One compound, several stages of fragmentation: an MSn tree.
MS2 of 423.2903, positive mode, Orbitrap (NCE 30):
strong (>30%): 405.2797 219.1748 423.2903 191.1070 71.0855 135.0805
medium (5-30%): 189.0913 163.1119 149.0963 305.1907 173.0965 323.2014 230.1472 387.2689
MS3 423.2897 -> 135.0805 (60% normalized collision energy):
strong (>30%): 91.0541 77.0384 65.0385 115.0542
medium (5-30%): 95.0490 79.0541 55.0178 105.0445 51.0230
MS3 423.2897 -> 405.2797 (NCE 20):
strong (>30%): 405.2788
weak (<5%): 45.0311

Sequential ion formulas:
C28H39O3+ -(C19H28O2)-> C9H11O+
C28H39O3+ -(H2O)-> C28H37O2+
{"adduct": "[M+H-2H2O]+", "formula": "C28H42O5", "class": "Oxosteroids", "np_class": "Terpenoids / Steroids", "smiles": "CC(C)C(C)C(O)C1CC23CC(=O)C4(O)C(=C2CCC3C1C)C=CC1(O)CC(O)CCC14C", "name": "3,5,9,23-Tetrahydroxy-18,22-cycloergosta-6,8(14)-dien-11-one"}
